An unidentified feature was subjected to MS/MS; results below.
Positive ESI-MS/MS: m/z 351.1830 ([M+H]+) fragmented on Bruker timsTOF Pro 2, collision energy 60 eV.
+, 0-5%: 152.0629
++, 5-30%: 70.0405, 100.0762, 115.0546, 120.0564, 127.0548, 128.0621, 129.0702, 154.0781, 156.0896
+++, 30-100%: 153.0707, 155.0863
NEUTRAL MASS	350.1743
PRECURSOR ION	C20H23N4O2+
FORMULA	C20H22N4O2
RDBE	12
SMILES	COC1CC(c2ncn[nH]2)N(C(=O)C(C)c2ccc3ccccc3c2)C1
